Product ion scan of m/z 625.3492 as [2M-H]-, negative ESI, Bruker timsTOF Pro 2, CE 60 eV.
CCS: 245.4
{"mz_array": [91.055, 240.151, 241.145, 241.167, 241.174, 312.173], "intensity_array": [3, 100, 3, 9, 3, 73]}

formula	C18H23N3O2
fragments	312.173 C18H22N3O2-; 240.151 C15H18N3-
smiles	C1CC(c2cnn(CC)c2)CCN1Cc1ccccc1C(=O)O
